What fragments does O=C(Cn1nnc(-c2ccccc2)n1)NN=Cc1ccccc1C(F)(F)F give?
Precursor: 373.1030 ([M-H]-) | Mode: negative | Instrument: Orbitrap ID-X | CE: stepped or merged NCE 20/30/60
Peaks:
Small [0-5%] | 102.034	159.041	184.037	185.046	186.052	242.053
Medium [5-30%] | 68.995	89.039	117.034	144.044	173.058	174.066
Large [30-100%] | 41.998	117.045	145.051	172.050	289.094	373.101
